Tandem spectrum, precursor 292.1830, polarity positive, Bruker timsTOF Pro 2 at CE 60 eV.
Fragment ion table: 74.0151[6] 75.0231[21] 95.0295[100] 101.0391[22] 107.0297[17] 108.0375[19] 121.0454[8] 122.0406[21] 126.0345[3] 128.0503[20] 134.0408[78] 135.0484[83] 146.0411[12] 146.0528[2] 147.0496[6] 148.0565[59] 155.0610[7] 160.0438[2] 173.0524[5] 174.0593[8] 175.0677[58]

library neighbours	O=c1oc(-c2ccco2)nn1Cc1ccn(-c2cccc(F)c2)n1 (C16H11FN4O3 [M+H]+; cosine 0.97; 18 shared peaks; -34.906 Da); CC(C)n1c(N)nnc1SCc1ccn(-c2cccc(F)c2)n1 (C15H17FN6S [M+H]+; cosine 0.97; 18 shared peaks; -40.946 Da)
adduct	[M+H]+
neutral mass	291.1747
candidate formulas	C18H26ClN (+1.2 ppm), C14H27FNO2P (-2.1 ppm), C16H22FN3O (+3.5 ppm), C13H26FN3OS (-8.0 ppm), C11H25N5O2S (+9.7 ppm); 11 CHNOPSFCl formulas within 10 ppm
formula	C16H22FN3O
precursor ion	C16H23FN3O+
fragments	175.0677 C10H8FN2+; 174.0593 C10H7FN2+; 146.0411 C9H5FN+; 95.0295 C6H4F+; 75.0231 C6H3+
groups	alcohol; secondary amine; benzene ring; pyrazole; aryl fluoride
smiles	CCC(CC)(CO)NCc1ccn(-c2cccc(F)c2)n1
